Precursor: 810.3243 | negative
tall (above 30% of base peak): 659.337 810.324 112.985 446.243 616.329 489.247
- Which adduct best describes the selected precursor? [M+Cl]-
- Which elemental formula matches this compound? C40H53N7O5S2
- What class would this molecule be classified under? Organic acids and derivatives > Carboxylic acids and derivatives > Amino acids, peptides, and analogues
- What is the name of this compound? Cobicistat
- 2D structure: CC(C)c1nc(CN(C)C(=O)NC(CCN2CCOCC2)C(=O)NC(CCC(Cc2ccccc2)NC(=O)OCc2cncs2)Cc2ccccc2)cs1
- Instrument: Orbitrap ID-X
- Collision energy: stepped or merged NCE 20/30/60
